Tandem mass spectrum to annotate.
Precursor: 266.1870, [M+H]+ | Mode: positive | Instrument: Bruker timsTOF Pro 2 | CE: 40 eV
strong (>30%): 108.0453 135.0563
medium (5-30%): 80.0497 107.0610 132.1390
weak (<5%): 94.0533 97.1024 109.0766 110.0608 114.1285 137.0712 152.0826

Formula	C14H23N3O2
Name	N-(2,2-diethyl-3-hydroxypropyl)-4-ethylpyrimidine-5-carboxamide
Smiles	CCc1ncncc1C(=O)NCC(CC)(CC)CO
